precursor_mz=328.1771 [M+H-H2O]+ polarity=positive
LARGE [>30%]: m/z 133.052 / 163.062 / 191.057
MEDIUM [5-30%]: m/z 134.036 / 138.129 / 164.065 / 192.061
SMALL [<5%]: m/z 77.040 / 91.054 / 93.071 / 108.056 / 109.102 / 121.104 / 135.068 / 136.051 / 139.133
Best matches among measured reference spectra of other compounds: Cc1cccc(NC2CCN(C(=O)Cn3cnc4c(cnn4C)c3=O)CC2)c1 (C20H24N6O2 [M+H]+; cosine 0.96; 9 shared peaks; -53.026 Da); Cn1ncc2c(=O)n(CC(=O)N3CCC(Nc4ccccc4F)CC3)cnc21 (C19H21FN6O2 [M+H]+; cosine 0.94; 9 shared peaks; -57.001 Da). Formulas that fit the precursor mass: C17H23N5O3 (+0.9 ppm), C14H24FN5O4 (-2.4 ppm), C11H24N9O2P (+3.9 ppm), C10H28N5O6P (+7.7 ppm), C12H29F2N5S2 (-8.3 ppm); 36 CHNOPSFCl formulas within 10 ppm. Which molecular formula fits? C17H23N5O3. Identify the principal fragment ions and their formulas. 191.057 C8H7N4O2+, 163.062 C7H7N4O+, 138.129 C9H16N+, 134.036 C6H4N3O+, 133.052 C6H5N4+. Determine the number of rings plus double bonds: 9. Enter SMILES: Cn1ncc2c(=O)n(CC(=O)N3CCC(O)(C4CCC4)CC3)cnc21. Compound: 5-[2-(4-cyclobutyl-4-hydroxypiperidin-1-yl)-2-oxoethyl]-1-methyl-1H,4H,5H-pyrazolo[3,4-d]pyrimidin-4-one. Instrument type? Bruker timsTOF Pro 2. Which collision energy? 20/40/60 eV combined. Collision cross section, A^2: 184.3.
